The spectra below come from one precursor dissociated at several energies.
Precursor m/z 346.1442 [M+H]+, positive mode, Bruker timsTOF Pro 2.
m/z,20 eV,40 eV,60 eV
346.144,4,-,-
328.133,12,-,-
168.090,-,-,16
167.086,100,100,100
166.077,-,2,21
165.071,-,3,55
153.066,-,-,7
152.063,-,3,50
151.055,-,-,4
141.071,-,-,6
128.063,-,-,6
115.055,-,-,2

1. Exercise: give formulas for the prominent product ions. 328.133 C22H18NO2+, 167.086 C13H11+, 165.071 C13H9+, 152.063 C12H8+
2. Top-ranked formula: C22H19NO3
3. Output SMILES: O=C(OCc1ccc(-c2ccccc2)cc1)c1cc2c([nH]c1=O)CCC2
